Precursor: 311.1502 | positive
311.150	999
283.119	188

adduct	[M+H]+
neutral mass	310.1430
formula	C17H18N4O2
precursor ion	C17H19N4O2+
class	Azoles / Triazoles
smiles	CCCc1c(C(=O)OCC)cnc2nc(-c3ccccc3)nn12
instrument	Orbitrap ID-X
collision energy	NCE 20
